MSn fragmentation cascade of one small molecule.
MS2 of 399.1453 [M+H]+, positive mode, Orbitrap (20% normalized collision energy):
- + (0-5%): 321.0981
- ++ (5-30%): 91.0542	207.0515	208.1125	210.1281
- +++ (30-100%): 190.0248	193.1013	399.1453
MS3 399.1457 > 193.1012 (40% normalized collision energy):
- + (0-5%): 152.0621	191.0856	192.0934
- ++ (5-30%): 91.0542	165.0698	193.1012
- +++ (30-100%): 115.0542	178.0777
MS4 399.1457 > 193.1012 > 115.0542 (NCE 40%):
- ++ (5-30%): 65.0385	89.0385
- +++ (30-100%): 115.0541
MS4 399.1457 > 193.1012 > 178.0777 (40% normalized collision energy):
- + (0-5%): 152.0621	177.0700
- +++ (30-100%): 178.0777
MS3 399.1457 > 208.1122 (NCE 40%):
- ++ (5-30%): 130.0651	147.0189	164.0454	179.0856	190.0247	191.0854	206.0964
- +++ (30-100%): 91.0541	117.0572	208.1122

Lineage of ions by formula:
C23H19N4O3+ -(C8H6N4O3)-> C15H13+ -(C6H6)-> C9H7+
C23H19N4O3+ -(C8H6N4O3)-> C15H13+ -(CH3)-> C14H10+
C23H19N4O3+ -(C8H5N3O3)-> C15H14N+
From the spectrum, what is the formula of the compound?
C23H18N4O3
Candidate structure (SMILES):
O=C(c1cnc2[nH]c(=O)[nH]c(=O)c2c1)N1Cc2ccccc2C(c2ccccc2)C1
